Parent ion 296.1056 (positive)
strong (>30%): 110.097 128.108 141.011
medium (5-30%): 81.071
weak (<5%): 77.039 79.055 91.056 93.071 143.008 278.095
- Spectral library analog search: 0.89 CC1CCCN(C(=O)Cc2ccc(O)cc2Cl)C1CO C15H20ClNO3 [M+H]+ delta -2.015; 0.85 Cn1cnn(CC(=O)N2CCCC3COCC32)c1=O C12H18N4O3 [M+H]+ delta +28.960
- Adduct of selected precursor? [M+H]+
- Molecular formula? C15H18ClNO3
- For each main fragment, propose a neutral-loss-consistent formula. 141.011 C7H6ClO+; 128.108 C7H14NO+; 110.097 C7H12N+; 81.071 C6H9+
- Translate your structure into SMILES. O=C(Cc1ccc(O)cc1Cl)N1CC2CCC(O)C2C1
- MS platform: Bruker timsTOF Pro 2
- CE: 40 eV
- Collision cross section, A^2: 166.5
